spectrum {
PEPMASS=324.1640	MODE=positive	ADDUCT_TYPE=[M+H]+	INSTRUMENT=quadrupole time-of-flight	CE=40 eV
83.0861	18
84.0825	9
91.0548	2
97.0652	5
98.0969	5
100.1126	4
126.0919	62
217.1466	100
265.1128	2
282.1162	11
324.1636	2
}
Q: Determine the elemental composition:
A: C17H25NO3S
Q: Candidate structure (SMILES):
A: CC(C)S(=O)(=O)c1ccc(CC(=O)N2CCC(C)(C)C2)cc1
